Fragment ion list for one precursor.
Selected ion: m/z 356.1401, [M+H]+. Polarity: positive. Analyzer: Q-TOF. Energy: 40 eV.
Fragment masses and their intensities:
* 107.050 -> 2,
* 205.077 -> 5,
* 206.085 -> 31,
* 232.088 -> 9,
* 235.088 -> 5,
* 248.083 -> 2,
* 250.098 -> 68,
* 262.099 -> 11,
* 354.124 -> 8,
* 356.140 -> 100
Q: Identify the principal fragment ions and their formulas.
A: 262.099 C16H12N3O+, 250.098 C15H12N3O+, 206.085 C14H10N2+
Q: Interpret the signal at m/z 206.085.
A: C14H10N2+
Q: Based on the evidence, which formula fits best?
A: C22H17N3O2
Q: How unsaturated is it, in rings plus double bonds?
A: 16
Q: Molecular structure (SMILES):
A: O=C(NCc1ccc(O)cc1)c1cc(-c2ccncc2)nc2ccccc12
